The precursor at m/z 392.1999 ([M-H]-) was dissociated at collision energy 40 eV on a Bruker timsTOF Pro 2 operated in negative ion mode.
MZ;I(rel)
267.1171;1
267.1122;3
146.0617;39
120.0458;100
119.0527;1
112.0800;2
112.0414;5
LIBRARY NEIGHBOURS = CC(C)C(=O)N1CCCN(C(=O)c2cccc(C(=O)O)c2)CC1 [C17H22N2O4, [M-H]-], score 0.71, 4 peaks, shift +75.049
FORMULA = C23H27N3O3
PRECURSOR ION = C23H26N3O3-
FRAGMENTS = 146.0617 C9H8NO-; 120.0458 C7H6NO-; 112.0414 C5H6NO2-
GROUPS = amide; benzene ring; pyrrolidine
SMILES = O=C(CC(NC(=O)c1ccccc1)c1ccccc1)NCCC(=O)N1CCCC1
NAME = N-[3-oxo-3-(pyrrolidin-1-yl)propyl]-3-phenyl-3-(phenylformamido)propanamide
